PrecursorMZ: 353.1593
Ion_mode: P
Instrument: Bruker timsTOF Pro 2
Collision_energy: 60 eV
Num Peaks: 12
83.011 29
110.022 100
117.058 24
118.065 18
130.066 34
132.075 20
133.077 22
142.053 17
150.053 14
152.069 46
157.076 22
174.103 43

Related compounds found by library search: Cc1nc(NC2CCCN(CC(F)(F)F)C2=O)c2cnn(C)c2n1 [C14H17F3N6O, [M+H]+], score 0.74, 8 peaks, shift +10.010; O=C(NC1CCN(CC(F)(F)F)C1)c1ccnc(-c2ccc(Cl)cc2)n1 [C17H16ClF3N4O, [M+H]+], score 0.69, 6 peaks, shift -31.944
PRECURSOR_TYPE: [M+H]+
Determine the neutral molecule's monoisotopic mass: 352.1511
Possible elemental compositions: C17H19F3N4O (+2.6 ppm), C19H25FO3S (+3.3 ppm), C19H22F2O4 (+9.7 ppm); 58 CHNOPSFCl formulas within 10 ppm
From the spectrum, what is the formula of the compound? C17H19F3N4O
What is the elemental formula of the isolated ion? C17H20F3N4O+
Give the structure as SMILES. Cc1cc(NC(=O)C2CCN(CC(F)(F)F)C2)nn1-c1ccccc1
